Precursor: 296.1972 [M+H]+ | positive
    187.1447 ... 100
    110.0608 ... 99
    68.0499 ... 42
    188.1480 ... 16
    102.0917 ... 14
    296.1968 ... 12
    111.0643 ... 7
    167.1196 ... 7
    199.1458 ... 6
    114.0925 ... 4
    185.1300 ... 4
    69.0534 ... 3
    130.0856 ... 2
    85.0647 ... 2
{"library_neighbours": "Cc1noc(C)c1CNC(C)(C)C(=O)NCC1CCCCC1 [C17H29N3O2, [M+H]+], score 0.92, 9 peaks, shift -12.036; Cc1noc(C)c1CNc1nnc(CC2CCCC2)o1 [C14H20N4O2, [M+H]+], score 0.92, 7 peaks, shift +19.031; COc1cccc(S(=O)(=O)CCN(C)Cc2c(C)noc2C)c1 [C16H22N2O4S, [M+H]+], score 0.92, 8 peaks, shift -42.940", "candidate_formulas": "C15H25N3O3 (+1.1 ppm), C10H26ClN7O (+4.0 ppm), C13H30NO4P (-4.5 ppm), C15H25F4N (-8.1 ppm); 13 CHNOPSFCl formulas within 10 ppm", "formula": "C15H25N3O3", "smiles": "C(C)(C(=O)NCC1CCCO1)N(C)Cc1c(C)noc1C", "instrument": "Bruker timsTOF Pro 2", "collision_energy": "20/40/60 eV combined", "ccs": "173.1"}
